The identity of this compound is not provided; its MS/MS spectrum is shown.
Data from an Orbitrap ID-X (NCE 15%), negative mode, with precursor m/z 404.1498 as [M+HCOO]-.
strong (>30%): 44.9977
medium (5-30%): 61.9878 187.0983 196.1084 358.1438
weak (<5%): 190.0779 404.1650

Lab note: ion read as [M+HCOO]-, so M = 404.1498 - 44.9982 = 359.1516 Da.
Only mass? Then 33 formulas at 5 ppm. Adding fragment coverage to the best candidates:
C15H25N3O5S +0.3 ppm, 100%
C13H19F2N7O3 -0.4 ppm, 100%
C18H22ClN5O +0.9 ppm, 100%
C15H22F5NO3 -1.1 ppm, 100%
C17H22N5O2P +1.4 ppm, 100%
NOTE: C15H25N3O5S and C13H19F2N7O3 tie on coverage -> reporting C15H25N3O5S (+0.3 ppm, RDBE 5)
My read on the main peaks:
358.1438 C15H24N3O5S-, loss of formic acid from the adduct (CH2O2)
196.1084 C9H14N3O2-, loss of C7H12O5S
Spectrum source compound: O=C(NC1CC1)C(=O)N1CCN(S(=O)(=O)CC2CCCCO2)CC1, C15H25N3O5S.
